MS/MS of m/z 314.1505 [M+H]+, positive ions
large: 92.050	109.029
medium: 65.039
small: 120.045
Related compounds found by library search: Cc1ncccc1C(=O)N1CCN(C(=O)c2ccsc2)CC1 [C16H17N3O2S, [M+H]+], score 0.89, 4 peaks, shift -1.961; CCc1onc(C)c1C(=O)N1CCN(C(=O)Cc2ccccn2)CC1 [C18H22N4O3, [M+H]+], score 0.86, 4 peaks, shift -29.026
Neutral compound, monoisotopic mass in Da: 313.1426
Which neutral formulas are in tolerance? C17H19N3O3 (+1.9 ppm), C9H24ClN7OS (-6.2 ppm), C11H24ClN3O5 (+8.9 ppm), C10H24N3O6P (+9.4 ppm); 35 CHNOPSFCl formulas within 10 ppm
Neutral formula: C17H19N3O3
Sum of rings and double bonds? 10
What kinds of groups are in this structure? amide, pyridine, piperazine, furan
Annotated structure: Cc1ccc(C(=O)N2CCN(C(=O)Cc3ccccn3)CC2)o1
Instrument: Bruker timsTOF Pro 2
CE: 60 eV
Collision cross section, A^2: 164.6
